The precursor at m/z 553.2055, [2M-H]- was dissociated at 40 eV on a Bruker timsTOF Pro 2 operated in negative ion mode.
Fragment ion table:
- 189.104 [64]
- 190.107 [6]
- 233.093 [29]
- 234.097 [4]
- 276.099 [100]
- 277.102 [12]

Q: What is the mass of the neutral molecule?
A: 277.1063
Q: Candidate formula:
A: C13H15N3O4
Q: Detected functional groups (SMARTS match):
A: carboxylic acid, amide, urea, benzene ring, pyrrolidine
Q: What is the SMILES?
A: OC(=O)c1cccc(C(=O)NC2CCN(C(N)=O)C2)c1
